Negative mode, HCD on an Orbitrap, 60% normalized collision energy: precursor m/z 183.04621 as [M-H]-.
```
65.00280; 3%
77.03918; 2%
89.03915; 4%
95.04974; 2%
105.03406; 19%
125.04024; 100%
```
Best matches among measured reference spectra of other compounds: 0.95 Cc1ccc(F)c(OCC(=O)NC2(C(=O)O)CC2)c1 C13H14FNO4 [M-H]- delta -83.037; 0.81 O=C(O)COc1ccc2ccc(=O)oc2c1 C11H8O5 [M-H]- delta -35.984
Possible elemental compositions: C6H14Cl2N2 (+0.4 ppm), C9H9FO3 (-0.5 ppm), C7H11F3S (+0.7 ppm), C5H8N6S (+2.0 ppm), C4H10ClFN4O (+4.2 ppm)
Molecular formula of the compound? C9H9FO3
Compound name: 2-(2-fluoro-5-methylphenoxy)acetic acid
Write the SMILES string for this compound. Cc1ccc(F)c(OCC(=O)O)c1
